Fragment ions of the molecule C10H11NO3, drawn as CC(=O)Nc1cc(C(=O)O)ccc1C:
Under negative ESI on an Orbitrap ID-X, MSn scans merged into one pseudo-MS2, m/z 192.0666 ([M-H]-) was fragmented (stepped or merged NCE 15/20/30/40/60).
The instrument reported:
mz,intensity
41.0030,61
41.9981,100
58.0293,267
106.0660,782
129.0581,44
130.0659,255
132.0451,25
148.0763,999
192.0661,150
